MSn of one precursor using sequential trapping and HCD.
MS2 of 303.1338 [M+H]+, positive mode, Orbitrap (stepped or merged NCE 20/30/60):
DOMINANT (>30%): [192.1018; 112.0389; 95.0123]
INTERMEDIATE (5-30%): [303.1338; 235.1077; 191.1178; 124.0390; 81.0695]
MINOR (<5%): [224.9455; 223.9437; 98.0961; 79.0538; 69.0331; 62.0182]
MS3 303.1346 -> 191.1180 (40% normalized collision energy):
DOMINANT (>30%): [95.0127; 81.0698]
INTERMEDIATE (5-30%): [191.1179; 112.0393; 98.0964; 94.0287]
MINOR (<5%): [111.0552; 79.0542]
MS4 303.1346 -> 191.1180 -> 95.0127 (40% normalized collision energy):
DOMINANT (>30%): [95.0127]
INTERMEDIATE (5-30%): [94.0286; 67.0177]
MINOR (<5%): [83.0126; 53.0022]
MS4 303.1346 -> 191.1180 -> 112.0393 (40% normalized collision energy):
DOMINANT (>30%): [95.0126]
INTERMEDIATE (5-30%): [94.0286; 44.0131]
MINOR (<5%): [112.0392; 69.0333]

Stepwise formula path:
C16H19N2O4+ -(C5H4O3)-> C11H15N2O+
{"formula": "C16H18N2O4", "smiles": "O=C(NC1CCCCC1NC(=O)c1ccco1)c1ccco1"}
